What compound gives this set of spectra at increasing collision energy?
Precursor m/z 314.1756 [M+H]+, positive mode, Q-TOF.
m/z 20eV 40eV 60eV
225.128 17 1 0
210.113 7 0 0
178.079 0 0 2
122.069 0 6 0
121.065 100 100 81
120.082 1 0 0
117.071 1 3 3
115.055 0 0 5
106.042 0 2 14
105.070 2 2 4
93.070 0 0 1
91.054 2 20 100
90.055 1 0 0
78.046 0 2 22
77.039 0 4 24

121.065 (C8H9O+) is most intense at low collision energy but is overtaken by 91.054 (C7H7+) at high collision energy.
Q: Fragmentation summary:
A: 121.065 C8H9O+, 106.042 C7H6O+, 91.054 C7H7+, 78.046 C6H6+, 77.039 C6H5+
Q: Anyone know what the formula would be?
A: C19H23NO3
Q: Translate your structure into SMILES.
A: C(OC(C)C(=O)NC(C)c1ccccc1)c1cccc(OC)c1
